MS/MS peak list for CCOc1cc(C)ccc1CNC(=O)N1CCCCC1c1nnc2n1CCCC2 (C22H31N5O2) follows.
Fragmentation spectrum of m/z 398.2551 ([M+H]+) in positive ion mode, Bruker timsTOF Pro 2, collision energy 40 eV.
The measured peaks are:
Ion m/z	INTENSITY	annotation
84.082	220	C5H10N+
105.071	30	C8H9+
124.088	999	C6H10N3+
149.097	84	C10H13O+
233.140	44	C12H17N4O+
